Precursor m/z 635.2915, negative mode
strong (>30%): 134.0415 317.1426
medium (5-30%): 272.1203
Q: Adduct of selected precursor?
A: [2M-H]-
Q: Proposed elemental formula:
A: C16H19FN4O2
Q: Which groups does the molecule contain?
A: amide; tertiary amine; benzene ring; indole; piperidine; aryl fluoride
Q: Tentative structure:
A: NC(=O)CN1CCC(NC(=O)c2cc3c(F)cccc3[nH]2)CC1
Q: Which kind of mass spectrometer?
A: Bruker timsTOF Pro 2
Q: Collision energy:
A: 60 eV
Q: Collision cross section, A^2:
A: 244.0
